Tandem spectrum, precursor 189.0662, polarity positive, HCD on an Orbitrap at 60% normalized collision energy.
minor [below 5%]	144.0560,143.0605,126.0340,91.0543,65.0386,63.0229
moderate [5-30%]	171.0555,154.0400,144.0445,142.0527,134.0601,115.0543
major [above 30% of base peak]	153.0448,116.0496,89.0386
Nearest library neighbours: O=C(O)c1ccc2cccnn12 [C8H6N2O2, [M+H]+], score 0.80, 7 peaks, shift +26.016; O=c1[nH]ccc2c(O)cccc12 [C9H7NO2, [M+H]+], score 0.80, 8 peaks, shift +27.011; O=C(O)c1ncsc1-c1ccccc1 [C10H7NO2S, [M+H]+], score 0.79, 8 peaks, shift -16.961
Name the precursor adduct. [M+H]+
Exact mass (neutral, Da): 188.0586
Best-fit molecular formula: C10H8N2O2
Key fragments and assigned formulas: 171.0555 C10H7N2O+, 153.0448 C10H5N2+, 143.0605 C9H7N2+, 142.0527 C9H6N2+, 126.0340 C9H4N+, 89.0386 C7H5+
Which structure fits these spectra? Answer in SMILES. O=C(O)c1ccccc1-c1cn[nH]c1
Identity: 2-(1H-pyrazol-4-yl)benzoic acid
